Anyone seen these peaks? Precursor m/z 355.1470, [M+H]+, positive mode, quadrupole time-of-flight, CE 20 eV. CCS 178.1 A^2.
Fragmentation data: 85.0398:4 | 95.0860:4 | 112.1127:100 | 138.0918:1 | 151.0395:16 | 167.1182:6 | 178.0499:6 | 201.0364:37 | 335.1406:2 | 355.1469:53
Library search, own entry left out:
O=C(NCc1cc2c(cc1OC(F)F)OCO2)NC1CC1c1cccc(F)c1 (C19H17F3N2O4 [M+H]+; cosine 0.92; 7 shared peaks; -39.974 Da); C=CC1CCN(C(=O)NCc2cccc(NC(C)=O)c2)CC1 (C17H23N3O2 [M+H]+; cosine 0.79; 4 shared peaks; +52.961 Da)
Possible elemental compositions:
C15H23ClN6S (+1.1 ppm), C17H20F2N2O4 (+1.7 ppm), C11H19N10O2P (-9.3 ppm); 79 CHNOPSFCl formulas within 10 ppm
What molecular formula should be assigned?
C17H20F2N2O4
Peak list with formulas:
201.0364 C9H7F2O3+; 151.0395 C8H7O3+; 112.1127 C7H14N+
Putative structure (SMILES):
O=C(NCc1cc2c(cc1OC(F)F)OCO2)NCC1(C2CC2)CC1
